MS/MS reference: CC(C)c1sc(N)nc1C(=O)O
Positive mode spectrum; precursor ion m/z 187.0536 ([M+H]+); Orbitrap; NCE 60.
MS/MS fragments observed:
m/z=42.0337, y=16
m/z=43.0289, y=5
m/z=44.9792, y=5
m/z=55.0540, y=22
m/z=58.9947, y=39
m/z=59.9900, y=19
m/z=65.0383, y=84
m/z=67.0413, y=15
m/z=80.0491, y=9
m/z=81.0570, y=11
m/z=82.0648, y=100
m/z=97.0103, y=11
m/z=99.0260, y=60
m/z=101.0165, y=4
m/z=114.0369, y=18
m/z=141.0478, y=78
